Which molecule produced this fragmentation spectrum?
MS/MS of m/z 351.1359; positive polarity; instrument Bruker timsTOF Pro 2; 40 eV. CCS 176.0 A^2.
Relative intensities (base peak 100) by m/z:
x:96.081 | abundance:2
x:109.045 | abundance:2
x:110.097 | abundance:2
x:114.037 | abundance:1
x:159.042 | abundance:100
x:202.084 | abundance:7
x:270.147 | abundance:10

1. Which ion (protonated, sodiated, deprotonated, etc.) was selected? [M+H]+
2. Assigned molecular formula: C15H21F3N2O2S
3. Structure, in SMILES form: CC(N)C1CCCN(S(=O)(=O)Cc2cccc(C(F)(F)F)c2)C1
